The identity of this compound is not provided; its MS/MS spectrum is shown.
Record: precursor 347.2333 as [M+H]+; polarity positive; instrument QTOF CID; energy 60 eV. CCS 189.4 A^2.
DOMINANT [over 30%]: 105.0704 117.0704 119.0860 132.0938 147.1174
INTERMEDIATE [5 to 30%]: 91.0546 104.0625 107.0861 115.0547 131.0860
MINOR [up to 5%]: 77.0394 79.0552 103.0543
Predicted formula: C20H30N2O3
Report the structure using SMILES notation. CN(CC(=O)N1CCC(C(=O)O)CC1)Cc1ccc(C(C)(C)C)cc1
